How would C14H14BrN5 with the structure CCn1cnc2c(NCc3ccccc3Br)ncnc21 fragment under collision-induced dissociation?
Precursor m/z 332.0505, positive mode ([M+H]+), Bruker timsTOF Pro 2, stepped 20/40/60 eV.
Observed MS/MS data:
mass rel_int
89.039 10
90.047 17
168.965 100
332.051 61
